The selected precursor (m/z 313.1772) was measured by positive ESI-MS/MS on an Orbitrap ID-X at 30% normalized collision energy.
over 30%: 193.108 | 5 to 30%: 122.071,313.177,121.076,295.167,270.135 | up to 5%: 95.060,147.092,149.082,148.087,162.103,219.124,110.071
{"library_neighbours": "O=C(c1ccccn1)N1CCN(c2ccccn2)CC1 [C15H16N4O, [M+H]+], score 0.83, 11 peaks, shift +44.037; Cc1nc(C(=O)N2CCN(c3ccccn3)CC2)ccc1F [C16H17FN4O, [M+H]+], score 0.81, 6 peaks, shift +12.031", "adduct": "[M+H]+", "neutral_mass": "312.1699", "candidate_formulas": "C16H20N6O (+0.2 ppm), C14H29ClO5 (-1.4 ppm), C13H29FN2OS2 (-2.0 ppm), C14H30FO2PS (+3.5 ppm); 15 CHNOPSFCl formulas within 5 ppm", "formula": "C16H20N6O", "fragments": "295.167 C16H19N6+, 270.135 C14H16N5O+, 193.108 C9H13N4O+, 147.092 C9H11N2+, 122.071 C6H8N3+, 121.076 C7H9N2+, 95.060 C5H7N2+", "groups": "amide; pyridine; piperazine; pyrimidine", "smiles": "CNc1nc(C)cc(C(=O)N2CCN(c3ccccn3)CC2)n1"}
